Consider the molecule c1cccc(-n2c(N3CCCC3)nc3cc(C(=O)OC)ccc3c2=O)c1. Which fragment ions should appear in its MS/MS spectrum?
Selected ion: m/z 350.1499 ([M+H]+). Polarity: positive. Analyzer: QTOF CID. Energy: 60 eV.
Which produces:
(77.0399,246) <C6H5+>; (103.0429,65); (120.0453,999); (131.0614,310); (132.0451,57); (166.0658,101); (173.1083,112); (187.0512,116) <C10H7N2O2+>; (191.0615,237) <C13H7N2+>; (192.0694,826) <C13H8N2+>; (203.0460,151) <C10H7N2O3+>; (219.0569,733) <C14H7N2O+>; (220.0644,659) <C14H8N2O+>; (244.0727,76) <C12H10N3O3+>; (247.0515,150) <C15H7N2O2+>; (279.0775,737) <C16H11N2O3+>
CCS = 186.0
